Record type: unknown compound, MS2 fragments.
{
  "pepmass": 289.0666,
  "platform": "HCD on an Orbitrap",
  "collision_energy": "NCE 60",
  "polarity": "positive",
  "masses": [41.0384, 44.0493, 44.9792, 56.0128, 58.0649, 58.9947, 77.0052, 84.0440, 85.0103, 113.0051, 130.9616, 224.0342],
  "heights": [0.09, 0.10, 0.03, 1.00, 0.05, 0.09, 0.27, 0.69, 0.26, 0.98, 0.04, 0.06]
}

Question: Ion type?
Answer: [M+H]+
Question: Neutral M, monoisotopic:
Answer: 288.0602
Question: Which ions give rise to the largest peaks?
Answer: 84.0440 C4H6NO+; 77.0052 C2H5OS+; 56.0128 C2H2NO+
Question: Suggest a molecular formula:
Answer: C11H16N2O3S2
Question: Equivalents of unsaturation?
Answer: 5
Question: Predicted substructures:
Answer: urea, thiophene
Question: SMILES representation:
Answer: CCS(=O)(=O)c1ccc(CNC(=O)N2CCC2)s1
